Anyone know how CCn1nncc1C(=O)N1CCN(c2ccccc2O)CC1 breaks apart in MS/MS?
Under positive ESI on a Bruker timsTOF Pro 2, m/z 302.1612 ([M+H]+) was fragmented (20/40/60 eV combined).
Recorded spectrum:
MEDIUM [5-30%]: 96.045 [C5H6NO+] 120.045 [C7H6NO+] 122.061 [C7H8NO+] 136.076 [C8H10NO+] 148.076 [C9H10NO+] 176.095 [C8H10N5+] 177.103 [C10H13N2O+] 179.118 [C10H15N2O+] 205.098 [C11H13N2O2+] 229.097 274.155
LARGE [30-100%]: 302.161 [C15H20N5O2+]
